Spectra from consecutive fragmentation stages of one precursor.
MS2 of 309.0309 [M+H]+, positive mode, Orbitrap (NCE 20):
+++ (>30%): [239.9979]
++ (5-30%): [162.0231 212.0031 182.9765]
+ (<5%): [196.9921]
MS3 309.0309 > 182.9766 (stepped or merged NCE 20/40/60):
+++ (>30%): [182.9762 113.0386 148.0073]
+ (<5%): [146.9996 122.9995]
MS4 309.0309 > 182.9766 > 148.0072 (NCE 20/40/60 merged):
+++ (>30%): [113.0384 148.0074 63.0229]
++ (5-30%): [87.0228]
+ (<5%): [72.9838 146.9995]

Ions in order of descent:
C13H11Cl2N4O+ -(C4H6N4O)-> C9H5Cl2+ -(Cl)-> C9H5Cl+
FORMULA: C13H10Cl2N4O
SMILES: Clc1ccc(Cl)c(-c2ccc(CNn3cnnc3)o2)c1
